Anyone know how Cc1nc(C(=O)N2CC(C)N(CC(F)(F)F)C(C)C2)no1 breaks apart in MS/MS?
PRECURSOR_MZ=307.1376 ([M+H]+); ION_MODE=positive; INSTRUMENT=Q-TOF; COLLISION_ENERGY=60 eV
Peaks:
peak_list = [(70.066, 58), (83.011, 39), (92.031, 69), (96.056, 45), (97.064, 34), (112.038, 31), (120.062, 100), (124.037, 56), (126.053, 40), (138.053, 32), (140.069, 76), (165.064, 84)]
